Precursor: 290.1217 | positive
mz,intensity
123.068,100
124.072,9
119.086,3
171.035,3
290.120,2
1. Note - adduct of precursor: [M+H]+
2. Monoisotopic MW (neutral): 289.1136
3. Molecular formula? C16H19NO2S
4. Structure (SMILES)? Cc1cc(C)cc(CS(=O)Cc2ccn(C)c(=O)c2)c1
5. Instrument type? Bruker timsTOF Pro 2
6. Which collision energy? 20 eV
7. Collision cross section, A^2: 164.5
